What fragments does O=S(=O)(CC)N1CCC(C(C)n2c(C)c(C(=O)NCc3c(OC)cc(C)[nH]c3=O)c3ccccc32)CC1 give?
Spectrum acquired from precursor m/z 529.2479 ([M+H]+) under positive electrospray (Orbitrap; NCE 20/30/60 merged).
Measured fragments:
mz_array <- c(152.0707, 158.0603, 204.1057, 112.1122, 361.1581, 94.0652, 122.0602, 122.0271)
intensity_array <- c(100.0, 23.3, 19.4, 18.7, 15.8, 12.0, 8.1, 5.9)
